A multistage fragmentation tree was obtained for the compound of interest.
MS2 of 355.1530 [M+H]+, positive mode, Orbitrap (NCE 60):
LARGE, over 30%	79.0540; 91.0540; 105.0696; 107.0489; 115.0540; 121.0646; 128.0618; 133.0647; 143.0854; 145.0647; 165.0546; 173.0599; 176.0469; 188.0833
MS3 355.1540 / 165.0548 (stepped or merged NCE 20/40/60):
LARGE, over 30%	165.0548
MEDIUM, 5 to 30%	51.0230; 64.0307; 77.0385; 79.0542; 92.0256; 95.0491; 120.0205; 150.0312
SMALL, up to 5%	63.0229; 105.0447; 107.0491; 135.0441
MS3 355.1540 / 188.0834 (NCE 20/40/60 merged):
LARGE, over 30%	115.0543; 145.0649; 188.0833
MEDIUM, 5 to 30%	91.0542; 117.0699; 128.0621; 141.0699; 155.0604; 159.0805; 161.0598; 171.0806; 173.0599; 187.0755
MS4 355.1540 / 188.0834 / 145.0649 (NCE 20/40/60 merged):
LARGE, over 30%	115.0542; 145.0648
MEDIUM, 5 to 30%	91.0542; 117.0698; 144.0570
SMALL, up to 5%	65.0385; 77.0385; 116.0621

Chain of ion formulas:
C21H23O5+, minus C12H14O2 gives C9H9O3+
C21H23O5+, minus C9H11O3 gives C12H12O2+, minus C2H3O gives C10H9O+
- Composition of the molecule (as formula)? C21H22O5
- Structure, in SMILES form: c1c(C2Oc3c(OC)cc(C=CC)cc3C2C)cc(OC)c2c1OCO2
- Record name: 4-methoxy-6-[7-methoxy-3-methyl-5-[(E)-prop-1-enyl]-2,3-dihydro-1-benzofuran-2-yl]-1,3-benzodioxole
